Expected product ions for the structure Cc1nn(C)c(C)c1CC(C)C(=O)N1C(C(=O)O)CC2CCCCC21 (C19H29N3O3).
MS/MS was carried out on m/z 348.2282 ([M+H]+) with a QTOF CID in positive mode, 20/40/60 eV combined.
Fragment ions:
m/z	relative abundance [%]
123.093	100.0
124.101	11.9
151.124	3.1
170.118	7.1
179.118	10.2
197.129	2.9
348.229	52.8
Ion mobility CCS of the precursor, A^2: 180.7
